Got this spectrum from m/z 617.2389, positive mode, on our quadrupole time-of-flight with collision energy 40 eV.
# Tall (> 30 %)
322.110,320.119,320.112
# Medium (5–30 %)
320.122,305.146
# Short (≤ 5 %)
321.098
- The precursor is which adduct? [2M+Na]+
- Which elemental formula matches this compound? C14H20ClN3O2
- How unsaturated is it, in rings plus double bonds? 6
